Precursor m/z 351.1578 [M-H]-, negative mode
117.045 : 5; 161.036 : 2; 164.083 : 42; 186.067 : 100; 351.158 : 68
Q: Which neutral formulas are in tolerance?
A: C18H20N6O2 (+0.9 ppm), C11H25FN8S2 (+6.6 ppm), C12H25ClN6O4 (+7.1 ppm), C11H25N6O5P (+7.6 ppm); 58 CHNOPSFCl formulas within 10 ppm
Q: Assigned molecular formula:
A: C18H20N6O2
Q: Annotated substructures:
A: amide, benzene ring, morpholine, pyrazole, pyrimidine
Q: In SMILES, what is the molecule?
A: CN(C)c1nccc(C2CN(C(=O)c3n[nH]c4ccccc34)CCO2)n1
Q: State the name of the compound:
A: 4-[4-(1H-indazole-3-carbonyl)morpholin-2-yl]-N,N-dimethylpyrimidin-2-amine
Q: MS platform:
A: Bruker timsTOF Pro 2
Q: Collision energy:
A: 20 eV
Q: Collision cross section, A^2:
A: 257.6
